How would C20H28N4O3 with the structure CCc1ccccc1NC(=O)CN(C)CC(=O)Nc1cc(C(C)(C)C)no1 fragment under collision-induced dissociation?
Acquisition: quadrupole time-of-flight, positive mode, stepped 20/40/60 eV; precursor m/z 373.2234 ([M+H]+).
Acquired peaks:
High: 205.1347 [C12H17N2O+], 134.0974 [C9H12N+], 224.1404 [C11H18N3O2+] | Mid: 119.0739 [C8H9N+], 373.2245 [C20H29N4O3+], 168.0779 [C7H10N3O2+], 153.1032 [C8H13N2O+] | Low: 141.1033 [C7H13N2O+], 101.0714 [C4H9N2O+], 317.1613 [C16H21N4O3+], 125.0356 [C5H5N2O2+], 118.0659 [C8H8N+]
Collision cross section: 201.8
